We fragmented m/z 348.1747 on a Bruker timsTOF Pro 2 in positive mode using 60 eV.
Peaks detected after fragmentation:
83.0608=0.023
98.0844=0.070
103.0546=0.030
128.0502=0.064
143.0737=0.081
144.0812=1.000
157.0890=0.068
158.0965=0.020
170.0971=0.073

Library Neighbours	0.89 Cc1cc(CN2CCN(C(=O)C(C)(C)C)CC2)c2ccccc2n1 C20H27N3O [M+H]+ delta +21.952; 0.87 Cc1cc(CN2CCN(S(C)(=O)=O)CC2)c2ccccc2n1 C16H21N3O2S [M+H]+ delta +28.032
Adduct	[M+H]+
Formula	C18H25N3O2S
Fragments	170.0971 C12H12N+, 157.0890 C11H11N+, 144.0812 C10H10N+, 143.0737 C10H9N+, 98.0844 C5H10N2+
Groups	sulfone, tertiary amine, benzene ring, pyridine, piperazine
Smiles	Cc1cc(CN2CCN(CCS(C)(=O)=O)CC2)c2ccccc2n1
